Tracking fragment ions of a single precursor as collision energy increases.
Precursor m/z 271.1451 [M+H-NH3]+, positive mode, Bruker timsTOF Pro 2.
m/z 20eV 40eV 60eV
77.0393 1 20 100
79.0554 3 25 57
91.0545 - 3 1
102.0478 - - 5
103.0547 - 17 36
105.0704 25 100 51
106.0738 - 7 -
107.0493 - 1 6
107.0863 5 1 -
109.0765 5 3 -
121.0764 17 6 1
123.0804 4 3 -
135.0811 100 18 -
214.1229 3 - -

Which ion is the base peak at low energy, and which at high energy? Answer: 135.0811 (C9H11O+) and 77.0393 (C6H5+), respectively.
1. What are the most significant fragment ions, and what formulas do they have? 135.0811 C9H11O+, 121.0764 C7H9N2+, 105.0704 C8H9+, 103.0547 C8H7+, 79.0554 C6H7+, 77.0393 C6H5+
2. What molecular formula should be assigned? C16H21N3O2
3. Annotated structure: Cc1ccc(C)c(OCc2nc(C3(N)CCCC3)no2)c1
4. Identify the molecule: 1-{5-[(2,5-dimethylphenoxy)methyl]-1,2,4-oxadiazol-3-yl}cyclopentan-1-amine
